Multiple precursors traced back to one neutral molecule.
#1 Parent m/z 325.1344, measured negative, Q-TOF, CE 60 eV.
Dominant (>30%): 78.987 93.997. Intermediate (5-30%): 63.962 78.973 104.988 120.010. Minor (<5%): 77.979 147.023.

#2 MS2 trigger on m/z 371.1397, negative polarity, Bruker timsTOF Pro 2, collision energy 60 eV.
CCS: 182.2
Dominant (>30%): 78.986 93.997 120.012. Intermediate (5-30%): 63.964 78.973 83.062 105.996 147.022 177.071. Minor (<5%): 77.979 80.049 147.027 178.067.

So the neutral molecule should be 326.1417 from 325.1344 as [M-H]-; 326.1415 from 371.1397 as [M+HCOO]-.
Q: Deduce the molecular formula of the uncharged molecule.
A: C14H22N4O3S
Q: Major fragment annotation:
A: from the [M+HCOO]- precursor, 120.012 C3H6NO2S-; 93.997 CH4NO2S-; 78.986 CH3O2S-; 78.973 HNO2S-; 63.964 O2S-
Q: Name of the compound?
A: 4-methanesulfonyl-N-[1-(pyridin-3-yl)ethyl]-1,4-diazepane-1-carboxamide
Q: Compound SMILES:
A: CC(NC(=O)N1CCCN(S(C)(=O)=O)CC1)c1cccnc1
